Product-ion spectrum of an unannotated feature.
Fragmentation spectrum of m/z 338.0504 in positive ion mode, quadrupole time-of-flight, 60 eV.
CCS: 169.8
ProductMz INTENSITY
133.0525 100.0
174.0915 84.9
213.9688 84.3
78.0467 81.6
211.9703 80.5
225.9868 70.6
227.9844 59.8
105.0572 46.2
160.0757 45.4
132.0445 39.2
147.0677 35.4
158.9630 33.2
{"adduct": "[M+H]+", "formula": "C14H16BrN3O2", "smiles": "Cc1nnc(CN2CC(C)Oc3cc(C)c(Br)cc32)o1"}
